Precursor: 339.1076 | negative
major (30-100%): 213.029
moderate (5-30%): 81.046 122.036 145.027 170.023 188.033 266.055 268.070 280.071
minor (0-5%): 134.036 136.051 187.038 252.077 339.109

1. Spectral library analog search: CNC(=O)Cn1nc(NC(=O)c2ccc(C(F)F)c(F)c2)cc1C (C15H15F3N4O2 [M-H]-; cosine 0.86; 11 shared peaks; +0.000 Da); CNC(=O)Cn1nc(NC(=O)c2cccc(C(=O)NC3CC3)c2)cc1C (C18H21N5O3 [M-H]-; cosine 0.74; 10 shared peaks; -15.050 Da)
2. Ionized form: [M-H]-
3. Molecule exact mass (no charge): 340.1147
4. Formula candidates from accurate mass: C15H15F3N4O2 (+0.5 ppm), C13H20N6OS2 (+2.6 ppm), C20H20O3S (+4.6 ppm), C12H21F5O3S (+5.1 ppm), C18H22F2S2 (+5.2 ppm); 75 CHNOPSFCl formulas within 10 ppm
5. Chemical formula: C15H15F3N4O2
6. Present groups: amide; benzene ring; pyrazole; trifluoromethyl
7. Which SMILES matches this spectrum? CNC(=O)Cn1nc(NC(=O)c2ccc(C(F)(F)F)cc2)cc1C
8. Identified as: N-{5-methyl-1-[(methylcarbamoyl)methyl]-1H-pyrazol-3-yl}-4-(trifluoromethyl)benzamide
9. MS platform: Bruker timsTOF Pro 2
10. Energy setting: 40 eV
11. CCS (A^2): 180.0
